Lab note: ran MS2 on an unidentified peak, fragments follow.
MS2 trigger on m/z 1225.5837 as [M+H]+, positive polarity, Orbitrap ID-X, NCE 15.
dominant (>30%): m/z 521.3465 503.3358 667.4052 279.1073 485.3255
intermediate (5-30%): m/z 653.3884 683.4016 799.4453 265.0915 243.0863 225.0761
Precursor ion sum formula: C57H93O28+. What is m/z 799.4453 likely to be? C41H67O15+. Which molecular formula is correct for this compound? C57H92O28. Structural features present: ester; alcohol; glycoside. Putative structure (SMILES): C1(OC2C(O)CC3(C)C(CCC4(C)C3CC=C3C5CC(C)(C)CCC5(C(=O)OC5OCC(O)C(O)C5OC5OC(C)C(OC6OCC(O)C(OC7OCC(O)(CO)C7O)C6O)C(O)C5O)C(O)CC34C)C2(CO)CO)OC(CO)C(O)C(O)C1O. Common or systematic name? Platycodin D. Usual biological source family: Campanulaceae.
